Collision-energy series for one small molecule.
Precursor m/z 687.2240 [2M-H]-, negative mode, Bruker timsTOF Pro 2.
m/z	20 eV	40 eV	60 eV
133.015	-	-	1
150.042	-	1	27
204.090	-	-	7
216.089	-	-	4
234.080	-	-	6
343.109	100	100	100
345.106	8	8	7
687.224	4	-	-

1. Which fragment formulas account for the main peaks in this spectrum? 343.109 C16H16ClN6O-, 150.042 C5H4N5O-
2. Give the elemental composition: C16H17ClN6O
3. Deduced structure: O=c1nc(NC2CCN(c3ccc(Cl)cc3)CC2)[nH]c2[nH]ncc12
4. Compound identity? 6-{[1-(4-chlorophenyl)piperidin-4-yl]amino}-1H,4H,7H-pyrazolo[3,4-d]pyrimidin-4-one
